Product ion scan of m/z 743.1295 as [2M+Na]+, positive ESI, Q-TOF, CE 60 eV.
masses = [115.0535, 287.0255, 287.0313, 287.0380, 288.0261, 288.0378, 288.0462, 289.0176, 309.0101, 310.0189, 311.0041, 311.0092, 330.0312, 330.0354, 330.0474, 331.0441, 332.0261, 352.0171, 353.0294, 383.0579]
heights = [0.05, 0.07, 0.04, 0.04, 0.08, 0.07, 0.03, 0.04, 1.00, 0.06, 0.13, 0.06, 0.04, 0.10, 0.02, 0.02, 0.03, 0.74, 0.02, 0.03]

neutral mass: 360.0692
formula: C16H13FN4O3S
precursor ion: C32H26F2N8NaO6S2+
groups: amide; imide; urea; benzene ring; thiophene; pyrimidine; aryl fluoride
smiles: CNC(=O)NC(=O)COc1ncnc2scc(-c3ccc(F)cc3)c12
name: 1-(2-{[5-(4-fluorophenyl)thieno[2,3-d]pyrimidin-4-yl]oxy}acetyl)-3-methylurea
